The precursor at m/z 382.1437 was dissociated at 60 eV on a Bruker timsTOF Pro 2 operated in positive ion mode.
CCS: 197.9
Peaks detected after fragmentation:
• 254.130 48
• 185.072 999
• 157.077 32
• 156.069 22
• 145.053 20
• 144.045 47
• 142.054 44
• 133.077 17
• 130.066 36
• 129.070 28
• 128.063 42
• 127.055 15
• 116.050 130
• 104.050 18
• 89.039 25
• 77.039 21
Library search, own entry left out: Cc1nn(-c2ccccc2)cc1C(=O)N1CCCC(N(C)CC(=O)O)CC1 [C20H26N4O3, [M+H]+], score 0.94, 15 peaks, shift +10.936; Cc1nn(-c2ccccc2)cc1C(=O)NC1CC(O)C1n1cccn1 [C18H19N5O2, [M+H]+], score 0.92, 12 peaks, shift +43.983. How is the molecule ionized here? [M+H]+. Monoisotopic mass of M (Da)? 381.1356. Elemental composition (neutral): C20H20ClN5O. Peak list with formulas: 254.130 C15H16N3O+, 130.066 C9H8N+, 116.050 C8H6N+. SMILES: n1ccc(N2CCN(C(=O)c3cn(-c4ccccc4)nc3C)CC2)c(Cl)c1.
